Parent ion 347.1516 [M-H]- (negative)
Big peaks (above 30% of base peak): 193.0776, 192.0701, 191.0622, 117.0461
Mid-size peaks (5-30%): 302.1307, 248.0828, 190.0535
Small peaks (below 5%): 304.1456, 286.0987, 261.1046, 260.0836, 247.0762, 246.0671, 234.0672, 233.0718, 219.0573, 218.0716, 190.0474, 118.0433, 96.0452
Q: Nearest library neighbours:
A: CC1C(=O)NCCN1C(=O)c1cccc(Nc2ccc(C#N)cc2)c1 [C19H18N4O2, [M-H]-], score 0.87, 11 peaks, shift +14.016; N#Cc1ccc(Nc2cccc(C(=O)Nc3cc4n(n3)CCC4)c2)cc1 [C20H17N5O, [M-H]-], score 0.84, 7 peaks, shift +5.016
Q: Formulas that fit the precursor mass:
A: C20H20N4O2 (+0.7 ppm), C18H25N2O3P (-4.0 ppm), C12H25ClN8S (-6.5 ppm), C12H21FN6O5 (+9.0 ppm); 62 CHNOPSFCl formulas within 10 ppm
Q: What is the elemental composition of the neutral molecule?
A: C20H20N4O2
Q: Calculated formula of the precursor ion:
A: C20H19N4O2-
Q: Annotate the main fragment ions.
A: 192.0701 C13H8N2-, 191.0622 C13H7N2-, 117.0461 C7H5N2-
Q: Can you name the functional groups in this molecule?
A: amide; aniline nitrogen; nitrile; benzene ring; pyrrolidine
Q: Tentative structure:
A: c1(Nc2ccc(C#N)cc2)cccc(C(=O)N2CCC(CC(N)=O)C2)c1
Q: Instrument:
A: Bruker timsTOF Pro 2
Q: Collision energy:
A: 60 eV
Q: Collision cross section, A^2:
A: 198.2
